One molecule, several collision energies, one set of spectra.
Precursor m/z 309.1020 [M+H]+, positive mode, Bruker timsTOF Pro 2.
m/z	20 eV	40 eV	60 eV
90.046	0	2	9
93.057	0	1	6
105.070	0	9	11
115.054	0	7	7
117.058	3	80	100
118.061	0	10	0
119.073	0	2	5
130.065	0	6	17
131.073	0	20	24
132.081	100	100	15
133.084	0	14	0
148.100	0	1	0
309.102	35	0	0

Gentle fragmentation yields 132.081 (C9H10N+) as the main ion, while stronger fragmentation makes 117.058 (C8H7N+) the main ion.
1. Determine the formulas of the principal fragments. 132.081 C9H10N+, 131.073 C9H9N+, 130.065 C9H8N+, 117.058 C8H7N+, 105.070 C8H9+
2. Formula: C13H16N4O3S
3. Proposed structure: Cc1onc(N)c1S(=O)(=O)NCc1ccc2c(c1)CNC2
4. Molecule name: 3-amino-N-[(2,3-dihydro-1H-isoindol-5-yl)methyl]-5-methyl-1,2-oxazole-4-sulfonamide
